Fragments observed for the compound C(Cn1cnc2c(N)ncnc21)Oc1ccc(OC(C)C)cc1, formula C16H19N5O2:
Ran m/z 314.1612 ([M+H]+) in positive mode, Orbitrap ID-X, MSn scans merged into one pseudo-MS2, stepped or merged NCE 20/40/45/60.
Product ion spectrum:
54.0212 47, 66.0211 4, 81.0320 36, 81.0696 3 = C6H9+, 92.0242 4, 93.0320 3, 108.0429 44, 119.0351 5 = C5H3N4+, 135.0538 100 = C5H5N5+, 136.0616 29 = C5H6N5+, 137.0456 4, 137.0595 4 = C8H9O2+, 145.0507 3 = C7H5N4+, 148.0616 5 = C6H6N5+, 162.0773 34 = C7H8N5+, 163.0851 30 = C7H9N5+, 272.1141 29 = C13H14N5O2+, 314.1606 94 = C16H20N5O2+
